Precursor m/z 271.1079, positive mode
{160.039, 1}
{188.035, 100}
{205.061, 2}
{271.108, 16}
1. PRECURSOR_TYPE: [M+H-H2O]+
2. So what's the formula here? C15H16N2O4
3. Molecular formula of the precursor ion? C15H15N2O3+
4. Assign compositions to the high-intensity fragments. 188.035 C10H6NO3+
5. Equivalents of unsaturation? 9
6. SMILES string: CN1C(=O)c2ccc(C(=O)NC3CC(C)(O)C3)cc2C1=O
7. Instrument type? Bruker timsTOF Pro 2
8. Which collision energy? 20 eV
9. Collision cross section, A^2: 164.9
